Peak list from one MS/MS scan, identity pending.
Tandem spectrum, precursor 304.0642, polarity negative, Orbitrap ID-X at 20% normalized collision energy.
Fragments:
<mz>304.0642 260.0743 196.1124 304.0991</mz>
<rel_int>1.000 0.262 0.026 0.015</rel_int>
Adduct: [M-H]-
Neutral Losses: CO2 (carbon dioxide) to 260.0743
Formula: C15H15NO4S
Smiles: Cc1ccc(C)c(S(=O)(=O)Nc2ccccc2C(=O)O)c1
